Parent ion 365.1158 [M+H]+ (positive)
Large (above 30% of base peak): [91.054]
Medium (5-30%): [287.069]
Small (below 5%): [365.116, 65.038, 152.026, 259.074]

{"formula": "C20H17ClN4O", "fragments": "287.069 C14H12ClN4O+, 91.054 C7H7+", "neutral_losses": "C6H6 (benzene) to 287.069", "diagnostic_ions": "91.054 = benzyl/tropylium", "smiles": "Cc1nn(Cc2ccccc2)c(=O)c2nn(-c3ccc(Cl)cc3)c(C)c12", "instrument": "Orbitrap ID-X", "collision_energy": "NCE 45"}
